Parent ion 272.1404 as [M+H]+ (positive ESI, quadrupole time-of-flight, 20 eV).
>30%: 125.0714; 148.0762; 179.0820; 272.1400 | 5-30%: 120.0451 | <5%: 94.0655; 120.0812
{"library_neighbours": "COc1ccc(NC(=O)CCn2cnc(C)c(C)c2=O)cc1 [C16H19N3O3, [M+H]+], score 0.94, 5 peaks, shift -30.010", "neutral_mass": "271.1321", "formula": "C15H17N3O2", "fragments": "179.0820 C9H11N2O2+, 148.0762 C9H10NO+, 125.0714 C6H9N2O+, 120.0451 C7H6NO+, 94.0655 C6H8N+", "smiles": "Cc1ncn(CCC(=O)Nc2ccccc2)c(=O)c1C"}
